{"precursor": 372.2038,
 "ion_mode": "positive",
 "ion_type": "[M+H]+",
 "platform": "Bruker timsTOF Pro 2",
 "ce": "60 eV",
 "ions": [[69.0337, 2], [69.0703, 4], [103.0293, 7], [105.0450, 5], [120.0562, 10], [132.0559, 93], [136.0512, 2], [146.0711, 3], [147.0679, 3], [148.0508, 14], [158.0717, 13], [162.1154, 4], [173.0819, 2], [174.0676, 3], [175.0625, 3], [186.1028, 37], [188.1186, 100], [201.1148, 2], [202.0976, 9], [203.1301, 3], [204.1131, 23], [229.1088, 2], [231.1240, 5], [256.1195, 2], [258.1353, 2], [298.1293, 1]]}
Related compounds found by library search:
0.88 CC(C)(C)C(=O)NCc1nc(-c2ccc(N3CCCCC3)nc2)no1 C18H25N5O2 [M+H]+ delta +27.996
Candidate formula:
C19H25N5O3
Annotated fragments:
231.1240 C12H15N4O+; 158.0717 C9H8N3+; 148.0508 C7H6N3O+; 120.0562 C6H6N3+; 103.0293 C6H3N2+
Candidate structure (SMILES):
CC(O)C(NC(=O)C1CC1)c1nc(-c2ccnc(N3CCCCC3)c2)no1
